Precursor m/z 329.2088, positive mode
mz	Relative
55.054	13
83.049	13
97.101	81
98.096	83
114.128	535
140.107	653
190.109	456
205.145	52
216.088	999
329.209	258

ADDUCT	[M+H]+
CANDIDATE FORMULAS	C9H26ClFN10 (+0.2 ppm), C19H27F3O (+0.4 ppm), C17H24N6O (+1.1 ppm), C17H32N2S2 (+2.5 ppm), C9H28N8O3S (+3.1 ppm); 11 CHNOPSFCl formulas within 5 ppm
FORMULA	C17H24N6O
FRAGMENTS	216.088 C10H10N5O+, 190.109 C9H12N5+, 140.107 C8H14NO+, 114.128 C7H16N+, 98.096 C6H12N+
SMILES	Cc1cc(C)nc(-n2nccc2NC(=O)N2CC(C)CC2(C)C)n1
NAME	N-[1-(4,6-dimethylpyrimidin-2-yl)-1H-pyrazol-5-yl]-2,2,4-trimethylpyrrolidine-1-carboxamide
INSTRUMENT	Orbitrap ID-X
COLLISION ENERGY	20% (normalized)
